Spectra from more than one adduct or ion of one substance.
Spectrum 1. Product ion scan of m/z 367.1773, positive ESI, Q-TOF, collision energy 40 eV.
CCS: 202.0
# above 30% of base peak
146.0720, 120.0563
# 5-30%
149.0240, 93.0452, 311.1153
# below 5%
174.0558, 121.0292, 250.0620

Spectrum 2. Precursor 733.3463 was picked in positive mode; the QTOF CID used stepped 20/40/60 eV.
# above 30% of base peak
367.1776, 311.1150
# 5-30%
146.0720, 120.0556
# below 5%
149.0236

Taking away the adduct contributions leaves 366.1700 from 367.1773 as [M+H]+, 366.1695 from 733.3463 as [2M+H]+.
Top-ranked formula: C20H22N4O3. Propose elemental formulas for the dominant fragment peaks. from the [2M+H]+ precursor, 367.1776 C20H23N4O3+, 311.1150 C16H15N4O3+, 149.0236 C8H5O3+, 146.0720 C8H8N3+, 120.0556 C6H6N3+. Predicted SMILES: CC(NC(=O)c1cccc(C(=O)OC(C)(C)C)c1)c1nnc2ccccn12.
